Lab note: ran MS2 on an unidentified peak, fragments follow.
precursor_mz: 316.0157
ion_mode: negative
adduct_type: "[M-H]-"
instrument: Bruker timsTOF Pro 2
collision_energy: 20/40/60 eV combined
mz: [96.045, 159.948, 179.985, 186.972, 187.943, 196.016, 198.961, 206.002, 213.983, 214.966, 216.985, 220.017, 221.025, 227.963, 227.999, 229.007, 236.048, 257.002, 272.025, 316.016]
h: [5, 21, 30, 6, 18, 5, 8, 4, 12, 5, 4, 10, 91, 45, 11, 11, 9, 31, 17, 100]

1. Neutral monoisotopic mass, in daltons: 317.0222
2. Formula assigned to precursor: C13H12Cl2NO4-
3. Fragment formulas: 257.002 C11H9Cl2NO2-; 227.963 C9H4Cl2NO2-; 221.025 C11H8ClNO2-; 179.985 C8H3ClNO2-; 159.948 C6H2Cl2O-
4. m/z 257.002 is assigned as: C11H9Cl2NO2-
5. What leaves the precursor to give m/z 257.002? C2H3O2
6. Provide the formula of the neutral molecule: C13H13Cl2NO4
7. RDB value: 7
8. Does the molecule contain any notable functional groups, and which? carboxylic acid, amide, methoxy, benzene ring, aryl chloride
9. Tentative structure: c1(Cl)cc(C(=O)N(CC(=O)O)C2CC2)cc(Cl)c1OC
